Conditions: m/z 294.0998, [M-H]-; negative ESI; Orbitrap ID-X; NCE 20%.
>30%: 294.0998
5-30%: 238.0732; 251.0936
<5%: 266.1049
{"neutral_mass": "295.1069", "formula": "C15H13N5O2", "fragments": "251.0936 C14H11N4O-, 238.0732 C12H8N5O-", "smiles": "CC1Oc2ccc(Nc3ncnc4[nH]ccc34)cc2NC1=O"}
